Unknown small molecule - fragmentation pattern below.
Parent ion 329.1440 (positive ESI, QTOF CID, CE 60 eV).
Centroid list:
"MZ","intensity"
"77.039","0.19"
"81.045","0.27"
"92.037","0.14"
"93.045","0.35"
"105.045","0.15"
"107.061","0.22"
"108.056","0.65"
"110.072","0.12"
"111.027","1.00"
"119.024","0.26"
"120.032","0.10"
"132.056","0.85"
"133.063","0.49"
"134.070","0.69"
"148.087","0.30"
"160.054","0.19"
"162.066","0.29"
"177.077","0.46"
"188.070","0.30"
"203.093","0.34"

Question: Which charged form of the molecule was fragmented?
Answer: [M+H]+
Question: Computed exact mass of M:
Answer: 328.1358
Question: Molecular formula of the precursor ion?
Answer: C17H21N4OS+
Question: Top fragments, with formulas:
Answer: 203.093 C10H11N4O+, 188.070 C9H8N4O+, 177.077 C8H9N4O+, 162.066 C8H8N3O+, 134.070 C7H8N3+, 132.056 C7H6N3+, 111.027 C6H7S+
Question: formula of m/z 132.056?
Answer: C7H6N3+
Question: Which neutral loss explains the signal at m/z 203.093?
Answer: C7H10S
Question: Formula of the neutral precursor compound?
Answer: C17H20N4OS
Question: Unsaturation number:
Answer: 10
Question: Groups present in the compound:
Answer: amide, pyridine, thiophene
Question: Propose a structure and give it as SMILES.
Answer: c1(C)nnc2ccc(C(=O)N(Cc3sccc3C)C(C)C)cn12
